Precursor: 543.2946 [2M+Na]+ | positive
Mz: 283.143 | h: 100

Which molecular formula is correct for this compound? C15H20N2O2
MS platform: Bruker timsTOF Pro 2
Which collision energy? 20/40/60 eV combined
CCS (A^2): 243.2
